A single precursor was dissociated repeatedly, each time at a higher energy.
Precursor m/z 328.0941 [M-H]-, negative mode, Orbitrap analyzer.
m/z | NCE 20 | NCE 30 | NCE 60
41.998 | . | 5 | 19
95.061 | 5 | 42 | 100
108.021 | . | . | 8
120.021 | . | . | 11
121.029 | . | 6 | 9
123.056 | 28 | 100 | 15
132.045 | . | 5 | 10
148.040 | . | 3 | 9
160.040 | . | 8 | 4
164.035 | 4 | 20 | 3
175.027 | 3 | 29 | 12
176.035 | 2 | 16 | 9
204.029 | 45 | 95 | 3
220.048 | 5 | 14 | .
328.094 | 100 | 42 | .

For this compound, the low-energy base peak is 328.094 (C16H14N3O5-) and the high-energy base peak is 95.061 (C5H7N2-).
{"fragments": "220.048 C10H8N2O4-, 204.029 C10H6NO4-, 176.035 C9H6NO3-, 175.027 C9H5NO3-, 164.035 C8H6NO3-, 123.056 C6H7N2O-, 95.061 C5H7N2-, 41.998 CNO-", "formula": "C16H15N3O5", "smiles": "CC(=NNC(=O)CNC(=O)c1ccc2c(c1)OCO2)c1ccco1"}
